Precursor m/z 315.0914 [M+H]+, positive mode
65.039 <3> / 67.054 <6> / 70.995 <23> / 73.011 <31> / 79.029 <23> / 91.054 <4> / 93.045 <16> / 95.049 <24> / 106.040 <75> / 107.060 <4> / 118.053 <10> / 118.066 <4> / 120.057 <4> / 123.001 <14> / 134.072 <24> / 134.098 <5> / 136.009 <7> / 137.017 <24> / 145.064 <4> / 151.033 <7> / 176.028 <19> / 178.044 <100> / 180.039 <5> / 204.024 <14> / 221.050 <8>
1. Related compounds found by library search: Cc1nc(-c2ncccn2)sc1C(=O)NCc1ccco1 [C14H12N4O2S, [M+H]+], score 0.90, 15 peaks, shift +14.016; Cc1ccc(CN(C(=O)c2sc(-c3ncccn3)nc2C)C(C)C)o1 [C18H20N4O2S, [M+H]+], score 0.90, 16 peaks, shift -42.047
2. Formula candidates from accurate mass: C15H14N4O2S (+1.2 ppm), C9H16ClF5N2O2 (+6.6 ppm), C14H19Cl2F3 (+8.1 ppm), C12H16Cl2N6 (+8.8 ppm), C18H16FO2P (-9.8 ppm); 65 CHNOPSFCl formulas within 10 ppm
3. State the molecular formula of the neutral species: C15H14N4O2S
4. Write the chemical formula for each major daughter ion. 221.050 C9H9N4OS+; 204.024 C9H6N3OS+; 178.044 C8H8N3S+; 176.028 C8H6N3S+; 137.017 C6H5N2S+; 123.001 C5H3N2S+; 95.049 C6H7O+; 79.029 C4H3N2+
5. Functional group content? amide; furan; thiazole; pyrimidine
6. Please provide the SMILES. O=C(NC(C)c1ccco1)c1sc(-c2ncccn2)nc1C
7. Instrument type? Bruker timsTOF Pro 2
8. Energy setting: 60 eV
9. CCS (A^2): 173.6
